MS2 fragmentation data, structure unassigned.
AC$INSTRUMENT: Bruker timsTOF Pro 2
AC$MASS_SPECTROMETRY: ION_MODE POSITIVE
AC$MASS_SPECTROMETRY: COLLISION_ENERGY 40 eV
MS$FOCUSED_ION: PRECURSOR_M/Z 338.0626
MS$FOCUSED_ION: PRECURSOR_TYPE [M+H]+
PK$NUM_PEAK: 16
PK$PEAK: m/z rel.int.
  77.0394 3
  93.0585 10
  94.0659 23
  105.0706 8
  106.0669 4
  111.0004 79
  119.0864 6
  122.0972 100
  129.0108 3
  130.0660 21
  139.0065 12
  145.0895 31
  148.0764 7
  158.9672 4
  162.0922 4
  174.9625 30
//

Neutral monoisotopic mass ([M+H]+): 338.0626 - 1.0073 = 337.0553 Da
Of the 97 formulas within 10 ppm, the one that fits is C16H16ClNO3S (+4.1 ppm, RDBE 9).
Sub-formulas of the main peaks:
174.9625 C6H4ClO2S+, loss of C10H13NO
148.0764 C9H10NO+, loss of C7H7ClO2S
145.0895 C10H11N+, loss of C6H6ClO3S
130.0660 C9H8N+, loss of C7H9ClO3S
122.0972 C8H12N+, loss of C8H5ClO3S
111.0004 C6H4Cl+, loss of C10H13NO3S
105.0706 C8H9+, loss of C8H8ClNO3S
94.0659 C6H8N+, loss of C10H9ClO3S
93.0585 C6H7N+, loss of C10H10ClO3S
Give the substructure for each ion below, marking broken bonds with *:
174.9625 *S(=O)(=O)c1ccc(Cl)cc1
148.0764 *C(=O)Nc1ccc(CC)cc1
122.0972 *Nc1ccc(CC)cc1
111.0004 *c1ccc(Cl)cc1
The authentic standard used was 2-(4-chlorobenzenesulfonyl)-N-(4-ethylphenyl)acetamide, C16H16ClNO3S, SMILES CCc1ccc(NC(=O)CS(=O)(=O)c2ccc(Cl)cc2)cc1.
